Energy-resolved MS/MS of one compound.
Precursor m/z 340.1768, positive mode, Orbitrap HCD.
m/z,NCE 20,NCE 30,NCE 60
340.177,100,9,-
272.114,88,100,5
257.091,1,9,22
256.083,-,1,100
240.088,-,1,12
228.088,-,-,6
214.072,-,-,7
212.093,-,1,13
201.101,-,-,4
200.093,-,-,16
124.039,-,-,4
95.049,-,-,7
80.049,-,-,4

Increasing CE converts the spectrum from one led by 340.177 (C18H22N5O2+) to one led by 256.083 (C12H10N5O2+).
Precursor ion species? [M+H]+
Which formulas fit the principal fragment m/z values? 272.114 C13H14N5O2+, 257.091 C12H11N5O2+, 256.083 C12H10N5O2+, 240.088 C12H10N5O+, 212.093 C11H10N5+
Which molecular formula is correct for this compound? C18H21N5O2
Proposed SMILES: COc1ccc(Nc2ncnc3c2ncn3C)cc1OC1CCCC1
